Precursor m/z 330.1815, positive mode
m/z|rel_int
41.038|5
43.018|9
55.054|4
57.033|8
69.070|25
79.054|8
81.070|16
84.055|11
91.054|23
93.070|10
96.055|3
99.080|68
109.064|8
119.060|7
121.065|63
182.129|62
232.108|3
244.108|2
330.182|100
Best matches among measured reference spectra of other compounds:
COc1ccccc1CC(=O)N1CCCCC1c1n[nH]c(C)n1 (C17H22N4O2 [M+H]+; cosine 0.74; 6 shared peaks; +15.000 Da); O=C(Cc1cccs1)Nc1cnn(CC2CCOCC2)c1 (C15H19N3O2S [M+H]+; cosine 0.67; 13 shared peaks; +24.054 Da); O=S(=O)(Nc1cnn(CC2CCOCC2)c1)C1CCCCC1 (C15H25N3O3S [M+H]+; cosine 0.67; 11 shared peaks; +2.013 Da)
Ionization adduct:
[M+H]+
Composition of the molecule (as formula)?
C18H23N3O3
Propose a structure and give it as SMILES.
COc1ccccc1CC(=O)Nc1cnn(CC2CCOCC2)c1
Instrument:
Orbitrap ID-X
Collision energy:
NCE 20/30/60 merged
